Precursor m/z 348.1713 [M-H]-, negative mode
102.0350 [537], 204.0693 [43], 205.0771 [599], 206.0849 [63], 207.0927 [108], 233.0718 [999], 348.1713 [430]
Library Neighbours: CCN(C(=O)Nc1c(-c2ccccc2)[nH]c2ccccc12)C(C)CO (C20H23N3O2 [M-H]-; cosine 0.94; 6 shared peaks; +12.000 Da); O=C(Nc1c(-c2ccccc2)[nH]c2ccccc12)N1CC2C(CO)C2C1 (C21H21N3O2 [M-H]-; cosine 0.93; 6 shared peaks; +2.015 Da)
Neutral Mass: 349.1790
Candidate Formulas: C18H27ClF3N (+0.5 ppm), C16H24ClN7 (+1.2 ppm), C21H23N3O2 (-1.3 ppm), C12H25FN7O2P (-1.6 ppm), C14H23N9S (-3.3 ppm); 20 CHNOPSFCl formulas within 5 ppm
Formula: C21H23N3O2
Precursor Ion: C21H22N3O2-
Fragments: 233.0718 C15H9N2O-, 207.0927 C14H11N2-, 205.0771 C14H9N2-
Smiles: CC1CCC(O)CN1C(=O)Nc1c(-c2ccccc2)[nH]c2ccccc12
Instrument: Orbitrap ID-X, MSn scans merged into one pseudo-MS2
Collision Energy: NCE 20/40/45/60 merged
